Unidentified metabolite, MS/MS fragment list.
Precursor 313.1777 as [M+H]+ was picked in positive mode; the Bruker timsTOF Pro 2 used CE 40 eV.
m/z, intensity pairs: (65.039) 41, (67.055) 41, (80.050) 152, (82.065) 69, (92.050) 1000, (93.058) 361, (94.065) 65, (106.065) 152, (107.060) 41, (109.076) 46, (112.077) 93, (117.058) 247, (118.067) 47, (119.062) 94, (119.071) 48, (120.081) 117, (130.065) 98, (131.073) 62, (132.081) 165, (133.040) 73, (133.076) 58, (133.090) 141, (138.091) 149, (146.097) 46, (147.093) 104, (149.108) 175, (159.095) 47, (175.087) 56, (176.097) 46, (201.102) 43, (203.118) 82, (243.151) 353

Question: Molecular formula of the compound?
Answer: C16H20N6O
Question: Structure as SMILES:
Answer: O=C(C1CCc2nnnn2CC1)N(Cc1ccncc1)C1CC1
